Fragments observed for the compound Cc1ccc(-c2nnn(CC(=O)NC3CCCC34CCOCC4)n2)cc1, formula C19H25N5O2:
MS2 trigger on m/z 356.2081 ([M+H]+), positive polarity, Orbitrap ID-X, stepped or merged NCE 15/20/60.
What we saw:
strong (>30%): 95.0853 [C7H11+] 190.0974
medium (5-30%): 67.0539 [C5H7+] 93.0696 [C7H9+] 118.0647 [C8H8N+] 139.1117 [C9H15O+] 163.0866 328.2017
